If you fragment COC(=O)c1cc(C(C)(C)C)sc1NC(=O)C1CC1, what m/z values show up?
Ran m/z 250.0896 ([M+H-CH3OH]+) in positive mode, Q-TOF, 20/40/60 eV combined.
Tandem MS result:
m/z: 124.022,139.046,166.033,182.064,194.027,208.079,222.096,250.091
RelativeIntensity: 61,107,45,822,32,74,207,1000
